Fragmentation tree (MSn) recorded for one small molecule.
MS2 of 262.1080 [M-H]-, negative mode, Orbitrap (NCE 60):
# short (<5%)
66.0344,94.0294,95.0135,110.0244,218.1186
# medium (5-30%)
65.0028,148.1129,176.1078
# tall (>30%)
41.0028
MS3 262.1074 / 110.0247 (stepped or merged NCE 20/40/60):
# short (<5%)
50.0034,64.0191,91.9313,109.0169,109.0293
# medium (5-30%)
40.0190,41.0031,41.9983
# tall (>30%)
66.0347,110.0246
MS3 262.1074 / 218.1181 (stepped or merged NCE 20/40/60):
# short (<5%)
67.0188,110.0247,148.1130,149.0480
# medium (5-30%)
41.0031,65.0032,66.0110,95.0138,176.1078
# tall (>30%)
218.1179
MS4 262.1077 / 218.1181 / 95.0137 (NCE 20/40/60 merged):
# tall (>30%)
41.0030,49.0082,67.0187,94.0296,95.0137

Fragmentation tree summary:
C14H16NO4-, minus C9H12O2 gives C5H4NO2-
C14H16NO4-, minus CO2 gives C13H16NO2-, minus C8H13N gives C5H3O2-
1. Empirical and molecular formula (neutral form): C14H17NO4
2. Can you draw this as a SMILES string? C1C2CCCCC2CN1C(=O)c1ccc(C(=O)O)o1
